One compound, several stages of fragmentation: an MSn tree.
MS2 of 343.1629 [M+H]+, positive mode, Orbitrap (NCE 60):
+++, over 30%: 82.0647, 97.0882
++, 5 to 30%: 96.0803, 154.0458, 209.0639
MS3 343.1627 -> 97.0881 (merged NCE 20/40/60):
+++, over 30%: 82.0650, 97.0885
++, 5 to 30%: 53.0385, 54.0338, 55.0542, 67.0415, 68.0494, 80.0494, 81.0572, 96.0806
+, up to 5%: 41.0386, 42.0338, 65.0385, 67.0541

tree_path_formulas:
C17H22F3N2O2+ -(C11H11F3NO2)-> C6H11N+
- Write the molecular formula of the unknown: C17H21F3N2O2
- Can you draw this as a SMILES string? CC1(O)CCCN(C2CCN(c3ccccc3C(F)(F)F)C2=O)C1
